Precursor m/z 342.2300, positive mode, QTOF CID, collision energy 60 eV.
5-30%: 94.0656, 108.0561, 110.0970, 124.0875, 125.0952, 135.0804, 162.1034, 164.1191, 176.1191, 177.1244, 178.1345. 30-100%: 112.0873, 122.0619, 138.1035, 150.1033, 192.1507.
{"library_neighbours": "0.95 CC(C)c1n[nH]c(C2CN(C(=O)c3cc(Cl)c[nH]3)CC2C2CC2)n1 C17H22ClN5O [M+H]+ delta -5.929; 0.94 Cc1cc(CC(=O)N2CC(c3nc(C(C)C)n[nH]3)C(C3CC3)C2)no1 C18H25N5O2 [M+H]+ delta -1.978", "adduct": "[M+H]+", "candidate_formulas": "C16H28FN5O2 (+0.1 ppm), C18H32ClN3O (-2.0 ppm), C11H29ClFN9 (+2.6 ppm), C13H29F2N5O3 (-3.3 ppm), C19H27N5O (+3.4 ppm); 17 CHNOPSFCl formulas within 10 ppm", "formula": "C19H27N5O", "smiles": "Cc1cc(C)c(C(=O)N2CC(c3nc(C(C)C)n[nH]3)C(C3CC3)C2)[nH]1"}
